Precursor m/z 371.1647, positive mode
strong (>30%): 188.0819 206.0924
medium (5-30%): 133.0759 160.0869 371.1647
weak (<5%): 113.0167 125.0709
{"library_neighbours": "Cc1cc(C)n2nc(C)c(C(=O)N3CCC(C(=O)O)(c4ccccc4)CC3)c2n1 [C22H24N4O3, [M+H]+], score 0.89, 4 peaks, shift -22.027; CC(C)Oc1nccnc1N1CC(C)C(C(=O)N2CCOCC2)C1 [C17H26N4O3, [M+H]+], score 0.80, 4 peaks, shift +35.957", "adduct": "[M+H]+", "neutral_mass": "370.1576", "formula": "C18H22N6OS", "smiles": "Cc1cc(C)n2nc(C)c(C(=O)NC3CCN(c4nccs4)CC3)c2n1", "instrument": "Orbitrap ID-X", "collision_energy": "NCE 20/30/60 merged"}
